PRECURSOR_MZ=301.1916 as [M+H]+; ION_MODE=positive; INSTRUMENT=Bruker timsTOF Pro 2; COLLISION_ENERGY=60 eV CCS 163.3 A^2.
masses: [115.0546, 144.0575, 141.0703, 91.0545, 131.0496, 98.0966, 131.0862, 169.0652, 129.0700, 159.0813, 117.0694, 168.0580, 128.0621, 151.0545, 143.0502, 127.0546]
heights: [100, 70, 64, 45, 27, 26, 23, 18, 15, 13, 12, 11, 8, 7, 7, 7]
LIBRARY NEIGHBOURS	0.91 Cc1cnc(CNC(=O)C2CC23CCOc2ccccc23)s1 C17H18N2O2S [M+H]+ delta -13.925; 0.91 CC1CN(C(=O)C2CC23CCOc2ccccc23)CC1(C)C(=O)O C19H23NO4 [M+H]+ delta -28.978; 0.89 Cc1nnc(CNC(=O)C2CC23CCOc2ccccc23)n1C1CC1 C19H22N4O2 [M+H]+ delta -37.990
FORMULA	C18H24N2O2
PRECURSOR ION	C18H25N2O2+
FRAGMENTS	169.0652 C12H9O+, 144.0575 C10H8O+, 141.0703 C11H9+, 131.0862 C10H11+, 131.0496 C9H7O+, 115.0546 C9H7+, 98.0966 C6H12N+, 91.0545 C7H7+
RDBE	8
SMILES	NCC1CCCN(C(=O)C2CC23CCOc2ccccc23)C1
